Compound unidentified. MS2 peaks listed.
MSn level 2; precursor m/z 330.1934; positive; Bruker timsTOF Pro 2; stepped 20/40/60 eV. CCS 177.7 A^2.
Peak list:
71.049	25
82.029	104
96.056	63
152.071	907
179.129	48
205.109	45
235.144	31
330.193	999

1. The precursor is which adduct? [M+H]+
2. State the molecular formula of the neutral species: C17H23N5O2
3. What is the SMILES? Cc1noc(C(C)C)c1C(=O)N1CCC(Nc2cccnn2)CC1
4. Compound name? N-{1-[3-methyl-5-(propan-2-yl)-1,2-oxazole-4-carbonyl]piperidin-4-yl}pyridazin-3-amine
